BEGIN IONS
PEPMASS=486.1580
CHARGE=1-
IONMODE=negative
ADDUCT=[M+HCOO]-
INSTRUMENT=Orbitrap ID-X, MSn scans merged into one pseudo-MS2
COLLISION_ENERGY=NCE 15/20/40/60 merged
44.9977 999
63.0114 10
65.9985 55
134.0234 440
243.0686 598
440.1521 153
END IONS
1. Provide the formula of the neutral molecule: C25H20FN5O2
2. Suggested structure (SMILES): c1cccc2c(C(=O)NCCn3ncc4c(=O)n(Cc5ccc(F)cc5)cnc43)cccc12
